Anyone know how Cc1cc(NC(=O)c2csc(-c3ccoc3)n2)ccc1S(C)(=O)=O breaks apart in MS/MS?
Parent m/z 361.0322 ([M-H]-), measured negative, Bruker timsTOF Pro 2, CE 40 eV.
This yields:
strong (>30%): 150.002 [C7H4NOS-] 184.044 [C8H10NO2S-] 282.048 [C15H10N2O2S-]
medium (5-30%): 169.020 [C7H7NO2S-] 177.996 [C8H4NO2S-] 210.023 [C9H8NO3S-] 239.041 318.028
